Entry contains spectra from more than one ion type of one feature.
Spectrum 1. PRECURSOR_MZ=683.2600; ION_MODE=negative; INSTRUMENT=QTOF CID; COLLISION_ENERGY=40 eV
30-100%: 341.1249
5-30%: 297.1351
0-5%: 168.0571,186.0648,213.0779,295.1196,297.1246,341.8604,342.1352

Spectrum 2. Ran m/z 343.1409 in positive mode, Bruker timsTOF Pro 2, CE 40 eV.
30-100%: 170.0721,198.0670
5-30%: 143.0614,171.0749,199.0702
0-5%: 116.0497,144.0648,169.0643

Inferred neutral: 342.1336 from 683.2600 as [2M-H]-; 342.1336 from 343.1409 as [M+H]+
Molecular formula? C17H18N4O4. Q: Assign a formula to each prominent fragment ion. from the [2M-H]- precursor, 341.1249 C17H17N4O4-, 297.1351 C16H17N4O2-, 213.0779 C11H9N4O-. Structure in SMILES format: COC1(C(=O)O)CCN(C(=O)c2cccc(Nc3cnccn3)c2)C1.
